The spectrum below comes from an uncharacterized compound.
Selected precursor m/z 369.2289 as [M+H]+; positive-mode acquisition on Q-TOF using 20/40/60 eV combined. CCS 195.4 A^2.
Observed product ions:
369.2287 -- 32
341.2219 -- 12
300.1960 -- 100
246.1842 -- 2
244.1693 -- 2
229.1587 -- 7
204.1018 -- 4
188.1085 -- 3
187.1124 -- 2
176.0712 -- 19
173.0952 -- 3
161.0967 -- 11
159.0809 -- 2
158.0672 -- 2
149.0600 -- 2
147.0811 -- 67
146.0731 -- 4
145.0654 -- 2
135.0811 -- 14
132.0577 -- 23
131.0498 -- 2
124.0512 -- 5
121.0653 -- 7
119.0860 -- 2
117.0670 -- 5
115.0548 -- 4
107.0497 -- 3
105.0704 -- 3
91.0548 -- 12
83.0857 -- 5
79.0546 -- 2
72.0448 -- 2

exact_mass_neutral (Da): 368.2212. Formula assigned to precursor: C21H29N4O2+. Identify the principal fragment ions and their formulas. 300.1960 C19H26NO2+; 176.0712 C10H10NO2+; 147.0811 C10H11O+. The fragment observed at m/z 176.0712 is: C10H10NO2+. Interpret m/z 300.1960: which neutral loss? C2H3N3. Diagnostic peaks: 121.0653 = methoxybenzyl, 91.0548 = benzyl/tropylium. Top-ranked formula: C21H28N4O2. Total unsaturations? 10. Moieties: amide, methoxy, benzene ring. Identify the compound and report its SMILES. COc1ccc2c(c1)CN(C(=O)CCn1ccnn1)C(C1CCCCC1)C2.
